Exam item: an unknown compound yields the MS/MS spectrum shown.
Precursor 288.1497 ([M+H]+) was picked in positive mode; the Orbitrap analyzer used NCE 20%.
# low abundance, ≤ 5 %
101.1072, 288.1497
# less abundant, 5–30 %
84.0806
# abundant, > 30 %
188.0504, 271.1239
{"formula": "C16H18FN3O", "smiles": "NC(CNC(=O)c1c[nH]cc1-c1ccc(F)cc1)C1CC1"}
